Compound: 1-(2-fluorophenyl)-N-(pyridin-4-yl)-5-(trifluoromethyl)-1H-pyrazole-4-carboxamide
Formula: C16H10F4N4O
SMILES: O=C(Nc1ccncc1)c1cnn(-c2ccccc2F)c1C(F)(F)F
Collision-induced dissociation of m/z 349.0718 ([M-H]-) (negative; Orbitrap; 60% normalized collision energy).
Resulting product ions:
0-5% at m/z 155.0245.
5-30% at m/z 104.9953; 110.0407; 139.0297 [C9H3N2-]; 159.0358 [C9H4FN2-]; 189.0263 [C10H3F2N2-]; 207.0369.
30-100% at m/z 209.0325 [C10H4F3N2-].
